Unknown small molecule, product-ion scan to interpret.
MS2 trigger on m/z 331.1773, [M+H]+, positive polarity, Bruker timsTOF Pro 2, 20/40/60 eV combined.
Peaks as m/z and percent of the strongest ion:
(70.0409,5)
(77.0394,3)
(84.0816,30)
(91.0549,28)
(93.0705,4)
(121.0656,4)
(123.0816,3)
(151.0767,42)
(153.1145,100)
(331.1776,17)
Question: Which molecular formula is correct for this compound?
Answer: C17H22N4O3
Question: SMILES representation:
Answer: COc1cccc(OC)c1CC(=O)N1CCCCC1c1nc[nH]n1
